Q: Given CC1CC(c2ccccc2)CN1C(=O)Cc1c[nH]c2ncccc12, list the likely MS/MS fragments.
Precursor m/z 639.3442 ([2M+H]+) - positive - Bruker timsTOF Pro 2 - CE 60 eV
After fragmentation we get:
[131.0609,10](C8H7N2+)  [133.0757,3](C8H9N2+)  [145.1009,2](C11H13+)  [159.0557,4](C9H7N2O+)  [160.1128,8](C11H14N+)  [162.1284,7](C11H16N+)  [320.1760,100](C20H22N3O+)
CCS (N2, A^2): 271.1
